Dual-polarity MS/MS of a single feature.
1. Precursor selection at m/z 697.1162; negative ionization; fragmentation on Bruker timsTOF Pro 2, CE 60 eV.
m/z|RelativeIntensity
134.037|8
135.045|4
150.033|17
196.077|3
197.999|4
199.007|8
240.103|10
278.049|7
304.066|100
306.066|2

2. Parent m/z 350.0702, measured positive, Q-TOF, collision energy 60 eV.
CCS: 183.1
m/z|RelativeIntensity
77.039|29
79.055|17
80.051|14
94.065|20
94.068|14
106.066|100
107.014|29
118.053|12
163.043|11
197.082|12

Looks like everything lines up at 349.0617 from 697.1162 as [2M-H]-, 349.0629 from 350.0702 as [M+H]+ neutral.
{"formula": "C16H15NO6S", "fragments": "from the [M+H]+ precursor, 107.014 C6H3O2+, 106.066 C7H8N+, 94.065 C6H8N+, 79.055 C6H7+, 77.039 C6H5+", "smiles": "N(c1cccc(CC(=O)O)c1)S(=O)(=O)c1cccc2c1OCCO2"}
